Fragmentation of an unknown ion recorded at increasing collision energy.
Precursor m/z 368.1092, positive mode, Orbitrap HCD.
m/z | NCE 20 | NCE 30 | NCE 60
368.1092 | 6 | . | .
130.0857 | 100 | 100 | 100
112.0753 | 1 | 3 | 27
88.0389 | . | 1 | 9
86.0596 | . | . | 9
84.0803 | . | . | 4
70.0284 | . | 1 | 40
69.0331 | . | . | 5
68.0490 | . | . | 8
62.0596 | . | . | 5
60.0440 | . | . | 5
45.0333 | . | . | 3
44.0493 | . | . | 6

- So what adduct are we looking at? [M+H]+
- Which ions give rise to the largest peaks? 130.0857 C6H12NO2+; 112.0753 C6H10NO+; 70.0284 C3H4NO+
- Neutral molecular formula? C16H21N3O3S2
- What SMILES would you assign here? O=C(CCCSc1nc2sc3c(c2c(=O)[nH]1)CCCC3)NCCO
